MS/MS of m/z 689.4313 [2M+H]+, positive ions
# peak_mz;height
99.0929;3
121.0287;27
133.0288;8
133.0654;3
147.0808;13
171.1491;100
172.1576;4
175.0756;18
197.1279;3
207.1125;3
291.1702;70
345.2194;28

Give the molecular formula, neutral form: C20H28N2O3
What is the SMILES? C1COCCC1N1CCN(C(=O)c2ccccc2OCC2CC2)CC1
Can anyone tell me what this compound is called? 1-[2-(cyclopropylmethoxy)benzoyl]-4-(oxan-4-yl)piperazine
Instrument: Bruker timsTOF Pro 2
Energy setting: 60 eV
Collision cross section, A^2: 271.0
